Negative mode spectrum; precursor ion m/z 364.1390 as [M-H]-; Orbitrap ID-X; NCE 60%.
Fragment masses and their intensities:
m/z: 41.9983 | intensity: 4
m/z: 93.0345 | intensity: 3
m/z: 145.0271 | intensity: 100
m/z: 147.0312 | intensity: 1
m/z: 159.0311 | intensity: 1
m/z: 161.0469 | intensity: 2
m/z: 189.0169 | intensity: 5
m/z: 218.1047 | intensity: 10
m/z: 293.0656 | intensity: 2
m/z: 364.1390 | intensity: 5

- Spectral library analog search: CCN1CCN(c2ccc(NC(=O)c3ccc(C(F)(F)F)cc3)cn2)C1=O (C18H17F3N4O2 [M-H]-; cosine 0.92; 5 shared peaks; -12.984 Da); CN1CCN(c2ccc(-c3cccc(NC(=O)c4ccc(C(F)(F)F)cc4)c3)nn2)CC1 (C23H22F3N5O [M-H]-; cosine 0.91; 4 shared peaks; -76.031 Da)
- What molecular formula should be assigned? C17H18F3N5O
- Key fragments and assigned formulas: 218.1047 C10H12N5O-; 145.0271 C7H4F3-; 41.9983 CNO-
- Any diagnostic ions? 41.9983 = cyanate
- Translate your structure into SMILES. CN1CCN(c2ncc(NC(=O)c3ccc(C(F)(F)F)cc3)cn2)CC1
